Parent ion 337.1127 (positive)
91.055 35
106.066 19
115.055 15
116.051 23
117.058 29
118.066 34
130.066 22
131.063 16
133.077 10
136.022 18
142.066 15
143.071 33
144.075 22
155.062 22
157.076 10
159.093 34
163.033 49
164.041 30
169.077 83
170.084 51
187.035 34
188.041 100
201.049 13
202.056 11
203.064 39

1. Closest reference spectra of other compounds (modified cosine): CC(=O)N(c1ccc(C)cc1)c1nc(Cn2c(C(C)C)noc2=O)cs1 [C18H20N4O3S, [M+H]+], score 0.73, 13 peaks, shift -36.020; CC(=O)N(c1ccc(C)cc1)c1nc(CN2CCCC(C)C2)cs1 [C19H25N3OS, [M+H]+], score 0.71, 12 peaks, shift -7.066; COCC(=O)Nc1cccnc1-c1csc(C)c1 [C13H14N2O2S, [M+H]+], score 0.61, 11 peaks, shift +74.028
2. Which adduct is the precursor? [M+H]+
3. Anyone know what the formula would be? C18H16N4OS
4. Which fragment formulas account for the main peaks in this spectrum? 203.064 C11H11N2S+; 188.041 C10H8N2S+; 91.055 C7H7+
5. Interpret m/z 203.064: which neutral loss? C7H6N2O
6. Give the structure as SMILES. Cc1ccccc1Nc1nc(Cn2ccc(C)c(C#N)c2=O)cs1
7. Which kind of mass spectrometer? Bruker timsTOF Pro 2
8. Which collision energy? 60 eV
9. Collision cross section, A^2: 176.9
